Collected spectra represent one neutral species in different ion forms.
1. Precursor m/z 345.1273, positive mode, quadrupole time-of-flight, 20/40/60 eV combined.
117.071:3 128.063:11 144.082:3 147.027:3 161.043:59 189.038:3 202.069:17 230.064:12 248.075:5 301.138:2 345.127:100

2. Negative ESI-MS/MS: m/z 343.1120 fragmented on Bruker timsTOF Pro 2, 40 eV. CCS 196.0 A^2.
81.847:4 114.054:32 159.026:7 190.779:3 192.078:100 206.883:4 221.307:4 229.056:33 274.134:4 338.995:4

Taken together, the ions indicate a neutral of 344.1200 from 345.1273 as [M+H]+; 344.1193 from 343.1120 as [M-H]-.
1. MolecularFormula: C18H20N2O3S
2. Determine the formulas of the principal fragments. from the [M+H]+ precursor, 230.064 C13H12NOS+; 202.069 C12H12NS+
3. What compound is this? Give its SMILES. Cc1ccc(-c2nc(C)sc2CC(=O)N2CCCC2C(=O)O)cc1
